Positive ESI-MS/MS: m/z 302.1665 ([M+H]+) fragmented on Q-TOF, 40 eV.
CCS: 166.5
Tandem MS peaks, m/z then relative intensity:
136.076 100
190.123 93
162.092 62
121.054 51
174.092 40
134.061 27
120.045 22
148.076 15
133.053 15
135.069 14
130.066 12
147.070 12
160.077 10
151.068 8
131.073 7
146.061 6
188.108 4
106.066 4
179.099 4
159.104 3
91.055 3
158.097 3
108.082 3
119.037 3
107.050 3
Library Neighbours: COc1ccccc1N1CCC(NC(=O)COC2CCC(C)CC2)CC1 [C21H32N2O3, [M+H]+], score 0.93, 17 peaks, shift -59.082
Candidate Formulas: C9H22ClF2N7 (-0.3 ppm), C17H20FN3O (+0.6 ppm), C12H23N5O2S (+6.6 ppm), C17H23N3S (-6.8 ppm), C12H26F2NO3P (-8.7 ppm); 21 CHNOPSFCl formulas within 10 ppm
Formula: C17H20FN3O
Precursor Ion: C17H21FN3O+
Fragments: 190.123 C12H16NO+, 162.092 C10H12NO+, 136.076 C8H10NO+
Smiles: COc1ccccc1N1CCC(Nc2ncccc2F)CC1
